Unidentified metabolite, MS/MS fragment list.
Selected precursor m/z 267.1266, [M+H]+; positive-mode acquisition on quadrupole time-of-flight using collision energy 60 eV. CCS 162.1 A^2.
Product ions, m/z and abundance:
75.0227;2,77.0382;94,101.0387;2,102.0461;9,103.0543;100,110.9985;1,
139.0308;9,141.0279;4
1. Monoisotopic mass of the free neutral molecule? 266.1186
2. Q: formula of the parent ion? C14H20ClN2O+
3. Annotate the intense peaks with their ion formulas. 139.0308 C8H8Cl+, 103.0543 C8H7+, 102.0461 C8H6+, 77.0382 C6H5+
4. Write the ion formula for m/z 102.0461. C8H6+
5. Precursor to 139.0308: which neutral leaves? C6H12N2O
6. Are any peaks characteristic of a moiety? 77.0382 = phenyl
7. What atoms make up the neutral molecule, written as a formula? C14H19ClN2O
8. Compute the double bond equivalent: 6
9. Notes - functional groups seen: urea, benzene ring, aryl chloride
10. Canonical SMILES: c1cc(Cl)ccc1C(C)N(C)C(=O)NCC1CC1
11. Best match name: 1-[1-(4-chlorophenyl)ethyl]-3-(cyclopropylmethyl)-1-methylurea
